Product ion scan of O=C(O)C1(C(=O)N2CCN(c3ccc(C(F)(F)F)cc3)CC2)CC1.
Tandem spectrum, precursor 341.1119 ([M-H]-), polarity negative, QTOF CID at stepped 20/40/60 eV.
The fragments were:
341.113:5 "C16H16F3N2O3-", 297.122:72 "C15H16F3N2O-", 229.096:9 "C11H12F3N2-", 228.063:7, 186.054:100 "C9H7F3N-", 166.047:18 "C9H6F2N-", 160.038:5 "C7H5F3N-", 146.042:6, 126.035:2, 110.062:45 "C6H8NO-", 83.051:9 "C5H7O-"
CCS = 181.4
